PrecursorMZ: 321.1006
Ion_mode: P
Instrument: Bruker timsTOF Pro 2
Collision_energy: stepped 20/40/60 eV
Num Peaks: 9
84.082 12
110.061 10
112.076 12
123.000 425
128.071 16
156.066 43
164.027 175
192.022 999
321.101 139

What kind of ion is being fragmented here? [M+H]+. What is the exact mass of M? 320.0928. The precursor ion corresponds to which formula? C16H18ClN2O3+. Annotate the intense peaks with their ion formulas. 192.022 C10H7ClNO+, 164.027 C9H7ClN+, 156.066 C7H10NO3+. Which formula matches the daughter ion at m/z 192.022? C10H7ClNO+. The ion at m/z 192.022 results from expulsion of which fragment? C6H11NO2. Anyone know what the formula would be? C16H17ClN2O3. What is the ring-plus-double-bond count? 9. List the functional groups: carboxylic acid, amide, benzene ring, indole, piperidine, aryl chloride. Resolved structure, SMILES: Cn1c(C(=O)N2CCC(C(=O)O)CC2)c(Cl)c2ccccc21.
